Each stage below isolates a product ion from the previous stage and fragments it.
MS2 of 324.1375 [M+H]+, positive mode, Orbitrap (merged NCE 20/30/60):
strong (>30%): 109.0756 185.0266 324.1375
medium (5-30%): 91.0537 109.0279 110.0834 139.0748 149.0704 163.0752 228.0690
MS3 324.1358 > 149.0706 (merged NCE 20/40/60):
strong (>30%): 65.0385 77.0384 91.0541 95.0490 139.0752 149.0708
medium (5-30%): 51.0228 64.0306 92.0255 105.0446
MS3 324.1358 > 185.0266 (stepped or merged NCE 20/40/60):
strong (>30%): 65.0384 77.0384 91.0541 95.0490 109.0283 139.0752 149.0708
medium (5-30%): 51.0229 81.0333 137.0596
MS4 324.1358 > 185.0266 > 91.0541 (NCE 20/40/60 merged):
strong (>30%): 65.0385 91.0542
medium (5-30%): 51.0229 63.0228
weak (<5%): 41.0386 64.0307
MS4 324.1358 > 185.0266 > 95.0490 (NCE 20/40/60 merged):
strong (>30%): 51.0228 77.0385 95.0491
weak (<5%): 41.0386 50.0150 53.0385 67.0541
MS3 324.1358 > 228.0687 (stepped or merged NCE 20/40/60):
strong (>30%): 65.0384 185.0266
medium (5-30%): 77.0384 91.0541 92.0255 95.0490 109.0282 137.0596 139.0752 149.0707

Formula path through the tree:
C15H22N3O3S+ -(C7H13N3)-> C8H9O3S+ -(CH2O3S)-> C7H7+
C15H22N3O3S+ -(C7H13N3)-> C8H9O3S+ -(C2H2O2S)-> C6H7O+
C15H22N3O3S+ -(C5H8N2)-> C10H14NO3S+
Neutral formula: C15H21N3O3S
Best-matching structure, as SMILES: CCOc1ccc(S(=O)(=O)N(C)Cc2cnn(C)c2C)cc1
